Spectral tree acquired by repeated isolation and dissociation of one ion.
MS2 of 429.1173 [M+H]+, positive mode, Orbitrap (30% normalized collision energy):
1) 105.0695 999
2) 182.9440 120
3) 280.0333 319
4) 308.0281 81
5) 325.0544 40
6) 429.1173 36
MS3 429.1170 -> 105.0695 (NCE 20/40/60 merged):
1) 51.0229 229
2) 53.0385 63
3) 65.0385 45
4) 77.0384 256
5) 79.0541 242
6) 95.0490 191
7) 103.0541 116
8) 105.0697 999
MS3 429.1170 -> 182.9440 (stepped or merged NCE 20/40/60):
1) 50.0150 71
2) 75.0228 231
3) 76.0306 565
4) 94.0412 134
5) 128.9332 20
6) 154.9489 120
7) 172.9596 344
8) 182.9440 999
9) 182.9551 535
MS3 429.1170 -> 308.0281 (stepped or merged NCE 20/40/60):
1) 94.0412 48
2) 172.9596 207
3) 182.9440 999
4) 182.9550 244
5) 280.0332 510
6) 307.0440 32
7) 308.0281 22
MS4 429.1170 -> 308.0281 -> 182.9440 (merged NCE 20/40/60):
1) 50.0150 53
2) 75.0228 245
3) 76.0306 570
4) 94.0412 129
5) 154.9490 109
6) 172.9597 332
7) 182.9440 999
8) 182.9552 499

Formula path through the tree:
C22H26BrN2O2+ -(C14H17BrN2O2)-> C8H9+
C22H26BrN2O2+ -(C15H22N2O)-> C7H4BrO+
C22H26BrN2O2+ -(C8H11N)-> C14H15BrNO2+ -(C7H11NO)-> C7H4BrO+
Question: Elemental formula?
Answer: C22H25BrN2O2
Question: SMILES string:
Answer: Cc1ccc(CNC(=O)C2(C)CCCN(C(=O)c3cccc(Br)c3)C2)cc1
